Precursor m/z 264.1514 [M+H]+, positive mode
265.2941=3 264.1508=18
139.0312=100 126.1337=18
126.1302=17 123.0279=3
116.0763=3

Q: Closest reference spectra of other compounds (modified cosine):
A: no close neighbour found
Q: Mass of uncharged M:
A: 263.1434
Q: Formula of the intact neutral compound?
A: C14H18FN3O
Q: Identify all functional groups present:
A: tertiary amine; urea; benzene ring; piperidine; aryl fluoride
Q: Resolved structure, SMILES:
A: CN1C(=O)NC2CN(Cc3ccc(F)cc3)CCC21
Q: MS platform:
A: Bruker timsTOF Pro 2
Q: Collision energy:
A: stepped 20/40/60 eV
Q: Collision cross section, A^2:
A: 167.7
